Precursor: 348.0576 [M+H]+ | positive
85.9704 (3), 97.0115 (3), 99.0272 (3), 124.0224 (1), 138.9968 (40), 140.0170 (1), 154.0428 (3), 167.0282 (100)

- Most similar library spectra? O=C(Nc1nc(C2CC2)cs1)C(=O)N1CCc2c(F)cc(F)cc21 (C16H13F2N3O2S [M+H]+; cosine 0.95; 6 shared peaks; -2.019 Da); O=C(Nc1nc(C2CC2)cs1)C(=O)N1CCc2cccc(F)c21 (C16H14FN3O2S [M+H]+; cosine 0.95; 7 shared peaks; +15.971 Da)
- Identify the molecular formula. C16H14ClN3O2S
- Best-matching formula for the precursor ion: C16H15ClN3O2S+
- Groups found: amide; benzene ring; thiazole; aryl chloride
- Translate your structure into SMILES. O=C(Nc1nc(C2CC2)cs1)C(=O)N1CCc2cc(Cl)ccc21
- Instrument: Bruker timsTOF Pro 2
- Energy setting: 40 eV
- CCS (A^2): 184.6
